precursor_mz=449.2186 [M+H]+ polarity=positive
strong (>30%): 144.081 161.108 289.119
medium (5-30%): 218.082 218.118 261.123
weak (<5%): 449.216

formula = C25H28N4O4
fragments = 289.119 C15H17N2O4+, 261.123 C14H17N2O3+, 218.082 C12H12NO3+, 161.108 C10H13N2+, 144.081 C10H10N+
class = Carboxylic acids and derivatives
smiles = COc1ccc(OC)c2c1cc(C(=O)NC(C)C(=O)NCCc1c[nH]c3ccccc13)n2C
instrument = Orbitrap ID-X
collision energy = 15% (normalized)
